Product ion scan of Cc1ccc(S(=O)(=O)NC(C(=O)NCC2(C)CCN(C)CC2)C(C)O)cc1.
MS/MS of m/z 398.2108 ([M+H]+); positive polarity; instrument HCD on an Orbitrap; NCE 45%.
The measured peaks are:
mz_array = [110.096, 124.112, 126.127, 143.154, 155.016, 169.133, 180.149, 198.160]
intensity_array = [20, 45, 100, 13, 24, 32, 17, 81]
label = ["C7H12N+", "C8H14N+", "C8H16N+", "C8H19N2+", "C7H7O2S+", "C9H17N2O+", "C10H18N3+", "C10H20N3O+"]
